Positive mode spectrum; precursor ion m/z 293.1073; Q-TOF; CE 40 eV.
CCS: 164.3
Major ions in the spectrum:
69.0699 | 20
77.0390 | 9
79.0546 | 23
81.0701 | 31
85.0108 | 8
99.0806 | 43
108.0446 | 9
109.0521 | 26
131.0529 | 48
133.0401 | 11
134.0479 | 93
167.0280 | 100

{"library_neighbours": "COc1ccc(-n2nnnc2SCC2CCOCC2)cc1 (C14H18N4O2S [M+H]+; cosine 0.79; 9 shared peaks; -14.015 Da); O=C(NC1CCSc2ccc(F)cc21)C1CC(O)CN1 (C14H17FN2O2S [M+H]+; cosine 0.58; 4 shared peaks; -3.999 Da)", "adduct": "[M+H]+", "formula": "C13H16N4O2S", "fragments": "131.0529 C6H11OS+, 99.0806 C6H11O+, 85.0108 C4H5S+, 81.0701 C6H9+, 79.0546 C6H7+, 77.0390 C6H5+, 69.0699 C5H9+", "diagnostic_ions": "77.0390 = phenyl", "smiles": "Oc1ccc(-n2nnnc2SCC2CCOCC2)cc1"}
